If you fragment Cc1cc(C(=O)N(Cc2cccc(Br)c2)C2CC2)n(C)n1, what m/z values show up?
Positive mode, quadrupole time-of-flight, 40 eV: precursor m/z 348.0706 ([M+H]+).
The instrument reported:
ion 348.070: 0.13 [C16H19BrN3O+]
ion 168.965: 1.00 [C7H6Br+]
ion 164.082: 0.57 [C8H10N3O+]
ion 123.092: 0.56
ion 123.056: 0.69 [C6H7N2O+]
ion 109.076: 0.22
ion 96.069: 0.31 [C5H8N2+]
ion 81.045: 0.18 [C4H5N2+]
Collision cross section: 174.0
